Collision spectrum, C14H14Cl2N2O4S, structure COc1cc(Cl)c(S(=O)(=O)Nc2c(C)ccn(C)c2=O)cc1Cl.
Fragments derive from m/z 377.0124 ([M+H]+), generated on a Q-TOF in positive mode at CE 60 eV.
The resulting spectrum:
DOMINANT, >30%:
109.0772 [C6H9N2+], 138.0795 [C7H10N2O+]
INTERMEDIATE, 5-30%:
95.0612 [C5H7N2+]
MINOR, <5%:
123.0557 [C6H7N2O+], 137.0717 [C7H9N2O+]
Collision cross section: 176.9
